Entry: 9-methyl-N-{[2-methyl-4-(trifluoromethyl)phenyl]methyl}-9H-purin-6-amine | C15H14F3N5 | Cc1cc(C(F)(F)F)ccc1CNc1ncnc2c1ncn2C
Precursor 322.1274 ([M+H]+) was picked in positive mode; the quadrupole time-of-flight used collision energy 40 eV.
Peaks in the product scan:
Major (30-100%):
173.058
Moderate (5-30%):
133.046, 150.078
Minor (0-5%):
153.052, 162.078
